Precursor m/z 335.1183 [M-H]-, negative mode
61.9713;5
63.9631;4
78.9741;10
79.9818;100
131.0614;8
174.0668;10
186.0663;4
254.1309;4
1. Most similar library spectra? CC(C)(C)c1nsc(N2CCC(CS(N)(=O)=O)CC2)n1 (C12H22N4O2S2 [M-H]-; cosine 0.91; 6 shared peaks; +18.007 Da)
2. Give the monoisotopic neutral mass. 336.1256
3. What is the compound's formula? C15H20N4O3S
4. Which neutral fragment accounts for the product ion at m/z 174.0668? C6H11NO2S
5. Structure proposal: Cc1ccc(-c2noc(N3CCC(CS(N)(=O)=O)CC3)n2)cc1
6. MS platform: Bruker timsTOF Pro 2
7. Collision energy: 40 eV
8. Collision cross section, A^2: 192.0
